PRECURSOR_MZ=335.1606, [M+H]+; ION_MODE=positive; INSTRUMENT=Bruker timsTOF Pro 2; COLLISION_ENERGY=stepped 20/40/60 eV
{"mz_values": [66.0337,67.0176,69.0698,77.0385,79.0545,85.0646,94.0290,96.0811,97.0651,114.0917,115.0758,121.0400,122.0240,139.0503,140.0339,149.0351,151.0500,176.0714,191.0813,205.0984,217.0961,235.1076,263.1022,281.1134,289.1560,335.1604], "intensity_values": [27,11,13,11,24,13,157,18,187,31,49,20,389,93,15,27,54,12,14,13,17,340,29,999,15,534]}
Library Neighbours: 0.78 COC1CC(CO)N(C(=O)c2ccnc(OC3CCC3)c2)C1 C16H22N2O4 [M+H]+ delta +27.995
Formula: C17H22N2O5
Smiles: C1(C(NC(=O)c2ccnc(OC3CCC3)c2)C(=O)O)CCCOC1
